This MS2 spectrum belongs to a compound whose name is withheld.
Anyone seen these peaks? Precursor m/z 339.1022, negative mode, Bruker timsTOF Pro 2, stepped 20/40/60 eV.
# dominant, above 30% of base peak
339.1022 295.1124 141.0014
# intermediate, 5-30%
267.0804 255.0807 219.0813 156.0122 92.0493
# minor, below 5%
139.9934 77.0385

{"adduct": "[M-H]-", "formula": "C15H20N2O5S", "groups": "carboxylic acid; tertiary amine; sulfonamide; benzene ring; morpholine", "smiles": "O=C(O)c1ccc(S(=O)(=O)NCC2CN(C3CC3)CCO2)cc1"}
